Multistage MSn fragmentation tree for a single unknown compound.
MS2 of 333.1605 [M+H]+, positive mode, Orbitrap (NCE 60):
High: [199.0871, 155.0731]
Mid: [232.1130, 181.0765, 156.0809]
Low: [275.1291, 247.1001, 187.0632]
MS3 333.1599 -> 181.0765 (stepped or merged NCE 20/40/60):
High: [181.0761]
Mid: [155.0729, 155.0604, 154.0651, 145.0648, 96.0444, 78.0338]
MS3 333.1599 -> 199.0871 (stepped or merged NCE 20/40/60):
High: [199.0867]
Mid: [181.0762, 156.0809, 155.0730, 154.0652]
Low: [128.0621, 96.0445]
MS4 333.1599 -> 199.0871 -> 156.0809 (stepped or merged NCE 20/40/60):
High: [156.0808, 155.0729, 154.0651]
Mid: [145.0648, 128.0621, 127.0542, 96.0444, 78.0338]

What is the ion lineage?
C21H21N2O2+ -(C9H12O2)-> C12H9N2+
C21H21N2O2+ -(C9H10O)-> C12H11N2O+ -(CHNO)-> C11H10N+
Formula	C21H20N2O2
Smiles	COc1cccc(C(C)NC(=O)c2ccc(-c3ccncc3)cc2)c1
Name	ROCK inhibitor-2
